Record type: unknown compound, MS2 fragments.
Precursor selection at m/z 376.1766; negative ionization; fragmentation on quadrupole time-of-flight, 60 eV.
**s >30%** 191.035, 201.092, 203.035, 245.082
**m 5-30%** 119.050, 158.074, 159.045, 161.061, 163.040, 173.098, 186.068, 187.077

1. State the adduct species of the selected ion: [M-H]-
2. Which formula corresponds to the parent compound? C20H27NO6
3. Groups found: lactone, amide, phenol, alcohol, methoxy, benzene ring
4. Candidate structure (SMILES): COc1c(C)c2c(c(O)c1CC=C(C)CCC(=O)NCC(C)O)C(=O)OC2
